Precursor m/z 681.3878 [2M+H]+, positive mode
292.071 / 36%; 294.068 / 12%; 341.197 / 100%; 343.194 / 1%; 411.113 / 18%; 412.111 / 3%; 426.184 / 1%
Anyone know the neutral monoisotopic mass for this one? 340.1899. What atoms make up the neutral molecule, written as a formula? C19H24N4O2. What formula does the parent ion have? C38H49N8O4+. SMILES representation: c12cccc(OC)c1CCN(C(=O)NC1CCc3[nH]ncc3C1)CC2. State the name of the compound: 6-methoxy-N-(4,5,6,7-tetrahydro-1H-indazol-5-yl)-2,3,4,5-tetrahydro-1H-3-benzazepine-3-carboxamide. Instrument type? Bruker timsTOF Pro 2. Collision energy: 20 eV. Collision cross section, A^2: 258.8.
